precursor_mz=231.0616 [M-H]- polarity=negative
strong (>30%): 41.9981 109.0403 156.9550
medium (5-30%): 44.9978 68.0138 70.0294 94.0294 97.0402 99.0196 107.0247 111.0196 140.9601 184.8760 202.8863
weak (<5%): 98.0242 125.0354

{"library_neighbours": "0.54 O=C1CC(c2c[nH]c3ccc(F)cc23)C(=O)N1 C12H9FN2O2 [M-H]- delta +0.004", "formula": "C8H12N2O6", "groups": "lactam, alcohol, piperidine", "smiles": "O=C1NC2C(O)C(O)C(O)C(CO)N2C1=O", "name": "kifunensine", "instrument": "Orbitrap ID-X", "collision_energy": "NCE 60"}
